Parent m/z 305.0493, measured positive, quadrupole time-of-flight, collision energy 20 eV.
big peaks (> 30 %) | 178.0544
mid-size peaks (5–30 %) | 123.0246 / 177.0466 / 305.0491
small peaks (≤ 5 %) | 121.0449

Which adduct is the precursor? [M+H]+. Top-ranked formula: C15H10ClFN2O2. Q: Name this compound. 2-[(2-chlorophenoxy)methyl]-5-(2-fluorophenyl)-1,3,4-oxadiazole. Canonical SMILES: Fc1ccccc1-c1nnc(COc2ccccc2Cl)o1.
